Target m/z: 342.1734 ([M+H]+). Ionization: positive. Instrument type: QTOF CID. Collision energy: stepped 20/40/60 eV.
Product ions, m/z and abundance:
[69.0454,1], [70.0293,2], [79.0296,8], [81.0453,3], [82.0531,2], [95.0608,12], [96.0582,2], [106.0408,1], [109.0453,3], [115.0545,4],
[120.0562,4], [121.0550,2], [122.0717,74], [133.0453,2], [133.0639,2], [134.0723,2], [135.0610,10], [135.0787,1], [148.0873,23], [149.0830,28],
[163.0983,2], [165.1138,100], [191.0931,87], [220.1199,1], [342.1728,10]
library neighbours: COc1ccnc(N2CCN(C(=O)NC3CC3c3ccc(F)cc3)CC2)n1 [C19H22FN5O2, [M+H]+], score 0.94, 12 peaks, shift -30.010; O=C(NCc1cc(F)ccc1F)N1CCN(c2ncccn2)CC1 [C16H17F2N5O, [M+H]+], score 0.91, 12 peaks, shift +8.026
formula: C18H20FN5O
fragments: 191.0931 C9H11N4O+, 165.1138 C8H13N4+, 122.0717 C6H8N3+
groups: urea; benzene ring; piperazine; aryl fluoride
smiles: n1ccnc(N2CCN(C(=O)NC3CC3c3ccc(F)cc3)CC2)c1
name: N-[(1R,2S)-2-(4-fluorophenyl)cyclopropyl]-4-(pyrazin-2-yl)piperazine-1-carboxamide
